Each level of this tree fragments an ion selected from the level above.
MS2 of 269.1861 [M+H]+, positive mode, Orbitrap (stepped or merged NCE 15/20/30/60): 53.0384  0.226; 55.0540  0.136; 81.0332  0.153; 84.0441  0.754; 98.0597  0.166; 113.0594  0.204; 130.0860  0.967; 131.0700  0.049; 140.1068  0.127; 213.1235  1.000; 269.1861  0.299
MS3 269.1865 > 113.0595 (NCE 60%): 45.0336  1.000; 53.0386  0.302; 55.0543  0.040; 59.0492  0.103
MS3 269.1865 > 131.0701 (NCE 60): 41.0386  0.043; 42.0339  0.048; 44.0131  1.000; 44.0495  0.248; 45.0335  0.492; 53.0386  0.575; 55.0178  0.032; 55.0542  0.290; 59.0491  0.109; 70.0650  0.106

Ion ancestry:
C14H25N2O3+ -(C8H16N2O)-> C6H9O2+
formula	C14H24N2O3
smiles	COCC1(C(=O)NC2CC(=O)N(C(C)(C)C)C2)CC1
